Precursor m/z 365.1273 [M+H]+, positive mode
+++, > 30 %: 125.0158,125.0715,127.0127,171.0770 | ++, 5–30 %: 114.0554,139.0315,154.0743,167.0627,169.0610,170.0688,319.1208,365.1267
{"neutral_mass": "364.1190", "candidate_formulas": "C11H20F4N4O3S (+2.2 ppm), C18H21ClN2O4 (+2.9 ppm), C19H24O3S2 (+9.2 ppm); 111 CHNOPSFCl formulas within 10 ppm", "formula": "C18H21ClN2O4", "smiles": "CC(C)C(C(=O)OCc1cc(=O)n(C)c(=O)n1C)c1ccc(Cl)cc1", "instrument": "Bruker timsTOF Pro 2", "collision_energy": "40 eV", "ccs": "179.8"}
